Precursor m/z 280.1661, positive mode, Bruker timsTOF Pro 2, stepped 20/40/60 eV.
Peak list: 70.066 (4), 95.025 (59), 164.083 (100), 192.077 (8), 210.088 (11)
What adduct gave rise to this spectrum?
[M+H]+
Q: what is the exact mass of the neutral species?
279.1583
Which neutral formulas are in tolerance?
C14H21N3O3 (+1.9 ppm), C12H23F2N3S (+2.7 ppm), C8H22N7O2P (+5.6 ppm); 10 CHNOPSFCl formulas within 10 ppm
Anyone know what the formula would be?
C14H21N3O3
Precursor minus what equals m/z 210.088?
C5H10
Annotation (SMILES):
CCC(CC)n1nccc1C(=O)NC1(C(=O)O)CCC1
